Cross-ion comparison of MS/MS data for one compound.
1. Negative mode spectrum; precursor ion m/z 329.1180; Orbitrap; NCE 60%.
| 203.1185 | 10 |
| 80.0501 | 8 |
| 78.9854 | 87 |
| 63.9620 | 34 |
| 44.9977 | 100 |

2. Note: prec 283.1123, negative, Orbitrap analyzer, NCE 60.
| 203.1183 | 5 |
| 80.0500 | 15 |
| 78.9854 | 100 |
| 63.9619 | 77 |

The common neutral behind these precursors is 284.1198 from 329.1180 as [M+HCOO]-; 284.1196 from 283.1123 as [M-H]-.
1. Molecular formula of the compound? C13H20N2O3S
2. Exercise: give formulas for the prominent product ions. from the [M+HCOO]- precursor, 203.1185 C12H15N2O-, 80.0501 C5H6N-, 78.9854 CH3O2S-, 63.9620 O2S-
3. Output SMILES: Cc1[nH]ccc1C(=O)N1CCCC(S(C)(=O)=O)CC1
